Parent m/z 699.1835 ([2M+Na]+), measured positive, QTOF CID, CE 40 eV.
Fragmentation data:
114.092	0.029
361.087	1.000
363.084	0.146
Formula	C15H19ClN4OS
Smiles	CN(C)C(=O)CCCSc1nnc(-c2cccc(Cl)c2)n1C
Name	4-{[5-(3-chlorophenyl)-4-methyl-4H-1,2,4-triazol-3-yl]sulfanyl}-N,N-dimethylbutanamide
